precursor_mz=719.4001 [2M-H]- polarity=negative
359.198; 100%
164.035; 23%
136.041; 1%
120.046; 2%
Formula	C20H28N2O4
Precursor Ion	C40H55N4O8-
Fragments	359.198 C20H27N2O4-, 164.035 C8H6NO3-
Smiles	Cc1cc(O)cc(=O)n1CC(=O)N1CC(C)(C)OC2(CC3CCC2C3)C1
Instrument	Bruker timsTOF Pro 2
Collision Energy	60 eV
Ccs	266.0
